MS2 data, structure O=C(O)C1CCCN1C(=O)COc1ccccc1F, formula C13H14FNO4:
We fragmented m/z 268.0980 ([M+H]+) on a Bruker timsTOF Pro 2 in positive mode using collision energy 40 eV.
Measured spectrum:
|mz|Height|Annotation|
|:---|:---|:---|
|70.0668|0.108|C4H8N+|
|74.0161|0.030||
|75.0243|0.053||
|77.0397|0.189||
|82.0659|0.030|C5H8N+|
|83.0741|0.118|C5H9N+|
|95.0304|0.432|C6H4F+|
|97.0460|0.791|C6H6F+|
|98.0609|0.029|C5H8NO+|
|100.0764|0.055|C5H10NO+|
|105.0343|0.032||
|112.0761|0.113|C6H10NO+|
|123.0355|0.021||
|125.0407|1.000|C7H6FO+|
|194.0984|0.065|C11H13FNO+|
